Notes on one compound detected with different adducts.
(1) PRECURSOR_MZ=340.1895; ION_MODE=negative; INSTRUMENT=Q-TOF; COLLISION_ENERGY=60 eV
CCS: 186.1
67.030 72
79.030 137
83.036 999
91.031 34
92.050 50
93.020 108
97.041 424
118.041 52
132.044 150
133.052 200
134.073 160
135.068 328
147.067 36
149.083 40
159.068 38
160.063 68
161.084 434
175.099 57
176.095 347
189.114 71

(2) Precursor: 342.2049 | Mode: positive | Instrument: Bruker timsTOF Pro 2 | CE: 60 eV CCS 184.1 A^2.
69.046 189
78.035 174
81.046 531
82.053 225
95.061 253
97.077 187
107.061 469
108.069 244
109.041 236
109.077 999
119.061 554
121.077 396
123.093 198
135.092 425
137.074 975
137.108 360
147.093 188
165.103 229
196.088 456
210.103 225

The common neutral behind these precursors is 341.1968 from 340.1895 as [M-H]-; 341.1976 from 342.2049 as [M+H]+.
1. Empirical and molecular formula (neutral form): C17H23N7O
2. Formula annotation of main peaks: from the [M-H]- precursor, 176.095 C8H10N5-, 161.084 C8H9N4-, 135.068 C6H7N4-, 133.052 C6H5N4-, 97.041 C4H5N2O-
3. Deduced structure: CCCc1cc(NC2CCOC2c2nccn2CC)n2ncnc2n1
